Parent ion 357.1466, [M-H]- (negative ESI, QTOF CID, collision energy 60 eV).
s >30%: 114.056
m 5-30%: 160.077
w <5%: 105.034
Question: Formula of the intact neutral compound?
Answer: C19H22N2O5
Question: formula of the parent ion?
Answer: C19H21N2O5-
Question: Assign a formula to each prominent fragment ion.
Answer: 160.077 C10H10NO-; 114.056 C5H8NO2-
Question: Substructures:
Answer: carboxylic acid, amide, benzene ring, pyrrolidine
Question: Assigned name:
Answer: (2R)-1-(2-{4-[(3,5-dimethyl-1,2-oxazol-4-yl)methoxy]phenyl}acetyl)pyrrolidine-2-carboxylic acid
Question: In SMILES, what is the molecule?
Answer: c1cc(CC(=O)N2CCCC2C(=O)O)ccc1OCc1c(C)noc1C
